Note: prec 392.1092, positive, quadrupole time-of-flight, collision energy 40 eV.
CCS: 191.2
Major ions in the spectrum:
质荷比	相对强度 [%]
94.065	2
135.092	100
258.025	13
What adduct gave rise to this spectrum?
[M+H]+
Formula:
C18H16ClF2N5O
What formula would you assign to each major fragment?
258.025 C10H7ClF2N3O+
2D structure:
Cn1ncc2c1CCCC2Nc1cnn(-c2ccc(F)cc2F)c(=O)c1Cl
